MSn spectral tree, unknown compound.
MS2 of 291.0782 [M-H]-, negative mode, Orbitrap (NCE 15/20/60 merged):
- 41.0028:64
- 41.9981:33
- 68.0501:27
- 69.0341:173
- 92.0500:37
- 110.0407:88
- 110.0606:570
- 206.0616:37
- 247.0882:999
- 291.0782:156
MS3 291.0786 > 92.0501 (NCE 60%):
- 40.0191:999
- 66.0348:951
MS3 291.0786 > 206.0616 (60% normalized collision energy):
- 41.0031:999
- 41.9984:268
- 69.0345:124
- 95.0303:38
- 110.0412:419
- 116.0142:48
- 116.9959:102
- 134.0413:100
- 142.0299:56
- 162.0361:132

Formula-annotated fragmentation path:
C14H12FN2O4- -(C8H6FNO4)-> C6H6N-
Composition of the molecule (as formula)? C14H13FN2O4. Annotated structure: Cc1noc(C)c1CC(=O)Nc1ccc(F)c(C(=O)O)c1.
